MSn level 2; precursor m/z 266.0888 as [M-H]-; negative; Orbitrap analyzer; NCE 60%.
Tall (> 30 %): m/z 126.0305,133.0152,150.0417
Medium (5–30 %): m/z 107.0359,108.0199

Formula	C10H13N5O4
Fragments	150.0417 C5H4N5O-; 133.0152 C5HN4O-; 107.0359 C4H3N4-
Class	Nucleosides, nucleotides, and analogues > Purine nucleosides > Purine 2-deoxyribonucleosides
Np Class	Carbohydrates / Nucleosides
Smiles	Nc1nc(=O)c2ncn(C3CC(O)C(CO)O3)c2[nH]1
Name	Deoxyguanosine
